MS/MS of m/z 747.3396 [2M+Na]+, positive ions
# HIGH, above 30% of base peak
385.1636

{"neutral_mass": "362.1743", "formula": "C21H22N4O2", "instrument": "Bruker timsTOF Pro 2", "collision_energy": "40 eV", "ccs": "276.1"}
